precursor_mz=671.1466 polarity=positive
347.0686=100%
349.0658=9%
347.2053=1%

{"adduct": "[2M+Na]+", "neutral_mass": "324.0789", "formula": "C14H14ClFN4O2", "precursor_ion": "C28H28Cl2F2N8NaO4+", "instrument": "Bruker timsTOF Pro 2", "collision_energy": "40 eV", "ccs": "249.7"}
